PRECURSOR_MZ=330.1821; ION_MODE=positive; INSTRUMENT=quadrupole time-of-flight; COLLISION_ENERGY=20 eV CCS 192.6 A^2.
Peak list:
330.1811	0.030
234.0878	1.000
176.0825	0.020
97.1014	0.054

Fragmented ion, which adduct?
[M+H]+
Give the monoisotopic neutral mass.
329.1739
Which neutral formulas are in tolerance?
C18H23N3O3 (+2.7 ppm), C10H27N5O5S (+4.7 ppm), C16H20FN7 (-4.9 ppm), C14H29ClFNO4 (-6.4 ppm), C13H21F2N7O (-8.3 ppm); 35 CHNOPSFCl formulas within 10 ppm
Formula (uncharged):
C18H23N3O3
Can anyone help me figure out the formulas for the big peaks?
234.0878 C11H12N3O3+; 97.1014 C7H13+
Give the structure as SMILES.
Cc1nnc(-c2cccc(NC(=O)COC3CCCC(C)C3)c2)o1
